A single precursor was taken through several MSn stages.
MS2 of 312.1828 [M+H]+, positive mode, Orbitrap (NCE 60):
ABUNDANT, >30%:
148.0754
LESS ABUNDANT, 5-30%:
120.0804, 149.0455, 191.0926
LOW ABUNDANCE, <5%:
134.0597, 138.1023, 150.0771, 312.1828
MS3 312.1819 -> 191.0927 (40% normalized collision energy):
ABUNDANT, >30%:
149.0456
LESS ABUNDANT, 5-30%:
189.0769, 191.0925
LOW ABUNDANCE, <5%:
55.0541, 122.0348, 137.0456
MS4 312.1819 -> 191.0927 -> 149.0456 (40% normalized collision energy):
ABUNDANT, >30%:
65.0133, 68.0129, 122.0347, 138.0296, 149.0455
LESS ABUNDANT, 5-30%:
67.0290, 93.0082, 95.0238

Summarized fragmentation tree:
C17H22N5O+ -(C8H11N)-> C9H11N4O+ -(C3H6)-> C6H5N4O+
Q: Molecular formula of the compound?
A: C17H21N5O
Q: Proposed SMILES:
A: CN(C)c1ccc(C(=O)Nc2cnc(N3CCCC3)nc2)cc1
Q: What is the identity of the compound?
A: 4-(DIMETHYLAMINO)-N-[2-(PYRROLIDIN-1-YL)PYRIMIDIN-5-YL]BENZAMIDE
